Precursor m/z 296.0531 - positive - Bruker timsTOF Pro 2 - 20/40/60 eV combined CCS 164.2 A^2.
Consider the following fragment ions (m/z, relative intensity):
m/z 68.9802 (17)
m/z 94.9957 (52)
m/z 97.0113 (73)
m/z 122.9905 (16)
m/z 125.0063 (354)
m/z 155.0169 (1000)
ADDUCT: [M+H]+
FORMULA: C12H13N3O2S2
NAME: methyl 5-{[(5-cyclopropyl-4H-1,2,4-triazol-3-yl)sulfanyl]methyl}thiophene-3-carboxylate
SMILES: COC(=O)c1csc(CSc2nnc(C3CC3)[nH]2)c1
